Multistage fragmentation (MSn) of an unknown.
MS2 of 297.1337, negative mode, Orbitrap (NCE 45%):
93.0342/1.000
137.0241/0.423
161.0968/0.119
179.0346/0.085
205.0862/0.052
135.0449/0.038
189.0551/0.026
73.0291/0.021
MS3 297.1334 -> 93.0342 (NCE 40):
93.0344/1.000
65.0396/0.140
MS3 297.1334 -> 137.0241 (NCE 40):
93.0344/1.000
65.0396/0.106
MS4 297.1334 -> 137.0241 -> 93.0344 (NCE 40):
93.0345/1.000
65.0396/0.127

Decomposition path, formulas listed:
C15H21O6- -(C9H16O5)-> C6H5O-
C15H21O6- -(C8H16O3)-> C7H5O3- -(CO2)-> C6H5O-
By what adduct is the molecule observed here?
[M-H]-
Elemental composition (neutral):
C15H22O6
Chemical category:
Prenol lipids / Sesquiterpenoids
Compound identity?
3-hydroxy-4-(2,6,7-trihydroxy-6-methylheptan-2-yl)benzoic acid
Candidate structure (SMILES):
CC(O)(CO)CCCC(C)(O)c1ccc(C(=O)O)cc1O
